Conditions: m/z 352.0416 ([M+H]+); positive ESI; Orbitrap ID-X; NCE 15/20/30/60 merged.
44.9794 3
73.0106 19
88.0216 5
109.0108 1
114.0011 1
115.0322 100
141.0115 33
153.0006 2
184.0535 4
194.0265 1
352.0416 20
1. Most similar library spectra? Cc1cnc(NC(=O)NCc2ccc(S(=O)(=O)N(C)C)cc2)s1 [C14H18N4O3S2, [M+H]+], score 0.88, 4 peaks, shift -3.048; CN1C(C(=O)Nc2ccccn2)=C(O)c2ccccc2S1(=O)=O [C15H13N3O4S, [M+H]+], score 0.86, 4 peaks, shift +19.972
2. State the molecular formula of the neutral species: C14H13N3O4S2
3. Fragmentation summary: 184.0535 C7H10N3OS+; 141.0115 C5H5N2OS+; 115.0322 C4H7N2S+
4. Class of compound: Organoheterocyclic compounds > Benzothiazines
5. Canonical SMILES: Cc1cnc(NC(=O)C2=C(O)c3ccccc3S(=O)(=O)N2C)s1
6. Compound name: meloxicam
